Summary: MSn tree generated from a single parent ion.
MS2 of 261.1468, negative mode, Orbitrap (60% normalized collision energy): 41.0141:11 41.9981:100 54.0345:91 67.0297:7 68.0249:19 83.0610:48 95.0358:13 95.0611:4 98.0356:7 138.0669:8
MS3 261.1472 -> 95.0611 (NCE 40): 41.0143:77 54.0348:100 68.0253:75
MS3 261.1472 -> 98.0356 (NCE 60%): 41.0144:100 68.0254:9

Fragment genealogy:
C12H17N6O- -(C7H10N4O)-> C5H7N2-
- Which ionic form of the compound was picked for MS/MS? [M-H]-
- Neutral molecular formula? C12H18N6O
- What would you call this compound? 1,3-dimethyl-N-{[4-(propan-2-yl)-4H-1,2,4-triazol-3-yl]methyl}-1H-pyrazole-5-carboxamide
- SMILES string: Cn1nc(C)cc1C(=O)NCc1nncn1C(C)C
